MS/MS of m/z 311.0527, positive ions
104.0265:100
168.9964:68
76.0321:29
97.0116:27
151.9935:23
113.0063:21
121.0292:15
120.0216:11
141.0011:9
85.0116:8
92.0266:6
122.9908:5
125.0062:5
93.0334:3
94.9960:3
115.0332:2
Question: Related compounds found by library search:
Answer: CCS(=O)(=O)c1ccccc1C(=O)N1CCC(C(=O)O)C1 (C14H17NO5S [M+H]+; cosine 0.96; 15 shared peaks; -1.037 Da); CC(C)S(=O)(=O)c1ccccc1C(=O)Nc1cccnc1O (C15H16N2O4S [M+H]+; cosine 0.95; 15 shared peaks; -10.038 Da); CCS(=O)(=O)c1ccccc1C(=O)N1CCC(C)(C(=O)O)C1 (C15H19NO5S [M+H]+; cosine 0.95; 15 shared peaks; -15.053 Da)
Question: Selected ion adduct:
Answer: [M+H]+
Question: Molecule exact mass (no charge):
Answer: 310.0446
Question: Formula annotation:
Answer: C13H14N2O3S2
Question: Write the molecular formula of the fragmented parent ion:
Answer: C13H15N2O3S2+
Question: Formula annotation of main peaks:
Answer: 168.9964 C7H5O3S+, 104.0265 C7H4O+, 76.0321 C6H4+
Question: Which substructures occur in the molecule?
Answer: sulfone, benzene ring, thiazole
Question: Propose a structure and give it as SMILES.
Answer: CCS(=O)(=O)c1ccccc1C(=O)N=c1sccn1C
Question: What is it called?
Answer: 2-(ethanesulfonyl)-N-(3-methyl-2,3-dihydro-1,3-thiazol-2-ylidene)benzamide
Question: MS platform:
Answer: Bruker timsTOF Pro 2
Question: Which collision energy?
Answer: 60 eV
Question: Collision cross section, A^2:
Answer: 162.0
